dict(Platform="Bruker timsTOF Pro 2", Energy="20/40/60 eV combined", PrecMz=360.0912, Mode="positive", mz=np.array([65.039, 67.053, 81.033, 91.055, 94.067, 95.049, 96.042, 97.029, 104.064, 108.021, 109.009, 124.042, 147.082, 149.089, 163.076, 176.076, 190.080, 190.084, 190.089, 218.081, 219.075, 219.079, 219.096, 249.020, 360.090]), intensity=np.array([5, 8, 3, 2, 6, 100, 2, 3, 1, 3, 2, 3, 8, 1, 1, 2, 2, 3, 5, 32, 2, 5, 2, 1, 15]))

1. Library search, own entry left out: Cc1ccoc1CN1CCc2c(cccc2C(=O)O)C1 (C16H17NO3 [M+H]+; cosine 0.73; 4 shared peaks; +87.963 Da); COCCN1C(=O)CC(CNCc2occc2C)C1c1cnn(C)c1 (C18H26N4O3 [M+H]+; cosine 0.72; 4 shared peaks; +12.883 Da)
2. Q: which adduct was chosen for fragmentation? [M+H-NH3]+
3. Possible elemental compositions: C11H17F5N6OS (0.0 ppm), C9H20ClF2N8O2P (+0.3 ppm), C17H25ClO5S (-1.7 ppm), C18H20N2O5S (+3.1 ppm), C17H23Cl2FN2O2 (-4.2 ppm); 132 CHNOPSFCl formulas within 10 ppm
4. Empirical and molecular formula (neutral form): C18H20N2O5S
5. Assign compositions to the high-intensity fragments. 218.081 C12H12NO3+; 95.049 C6H7O+; 94.067 C6H8N+; 67.053 C5H7+; 65.039 C5H5+
6. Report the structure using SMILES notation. C1(NC(=O)c2ccc(CS(=O)(=O)c3ccccc3)o2)CCCC1C(N)=O
